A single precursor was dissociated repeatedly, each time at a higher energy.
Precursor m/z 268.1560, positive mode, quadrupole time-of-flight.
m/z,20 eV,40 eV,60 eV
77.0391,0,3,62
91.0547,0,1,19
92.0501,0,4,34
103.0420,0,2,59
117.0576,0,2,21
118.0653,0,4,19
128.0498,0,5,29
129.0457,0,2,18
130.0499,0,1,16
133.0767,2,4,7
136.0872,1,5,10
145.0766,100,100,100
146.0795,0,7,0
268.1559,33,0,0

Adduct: [M+H]+
Fragments: 145.0766 C9H9N2+, 136.0872 C7H10N3+, 129.0457 C8H5N2+, 128.0498 C9H6N+, 92.0501 C6H6N+, 77.0391 C6H5+
Formula: C15H17N5
Smiles: Cc1cc(C)nc(NCc2nc3ccccc3n2C)n1
